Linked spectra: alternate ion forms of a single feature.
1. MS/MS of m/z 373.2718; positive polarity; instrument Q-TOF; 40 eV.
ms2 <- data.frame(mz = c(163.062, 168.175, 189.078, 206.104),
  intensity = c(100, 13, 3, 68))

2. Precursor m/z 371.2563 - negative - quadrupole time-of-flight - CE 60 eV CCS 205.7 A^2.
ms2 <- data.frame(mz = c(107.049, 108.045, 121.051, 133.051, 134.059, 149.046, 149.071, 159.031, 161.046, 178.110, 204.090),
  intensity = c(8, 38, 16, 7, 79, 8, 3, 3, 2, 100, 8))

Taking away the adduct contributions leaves 372.2645 from 373.2718 as [M+H]+, 372.2636 from 371.2563 as [M-H]-.
1. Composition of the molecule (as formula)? C20H32N6O
2. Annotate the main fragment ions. from the [M+H]+ precursor, 206.104 C9H12N5O+, 189.078 C9H9N4O+, 168.175 C11H22N+, 163.062 C7H7N4O+
3. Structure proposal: CC(C)C1N(C(=O)Nc2cnc(N3CCNCC3)nc2)CC12CCCCC2
